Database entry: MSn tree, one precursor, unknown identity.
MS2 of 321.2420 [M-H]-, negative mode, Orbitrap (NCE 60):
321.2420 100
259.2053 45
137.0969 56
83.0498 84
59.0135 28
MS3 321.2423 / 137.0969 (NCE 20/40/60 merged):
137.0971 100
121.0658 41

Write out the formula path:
C20H33O3-, minus C11H20O2 gives C9H13O-
Empirical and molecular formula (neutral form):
C20H34O3
Classification:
Lipids and lipid-like molecules > Prenol lipids > Diterpenoids
Which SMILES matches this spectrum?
C=C1CCC2C(C)(C)CC(O)CC2(C)C1CCC(C)CC(=O)O
